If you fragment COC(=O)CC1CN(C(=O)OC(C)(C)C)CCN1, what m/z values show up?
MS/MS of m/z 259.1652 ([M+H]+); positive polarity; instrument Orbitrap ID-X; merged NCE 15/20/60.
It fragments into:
56.049 21 C3H6N+
57.070 26 C4H9+
83.060 9 C4H7N2+
85.076 100 C4H9N2+
99.044 12 C5H7O2+
129.066 10 C5H9N2O2+
159.113 99 C7H15N2O2+
203.103 93 C8H15N2O4+
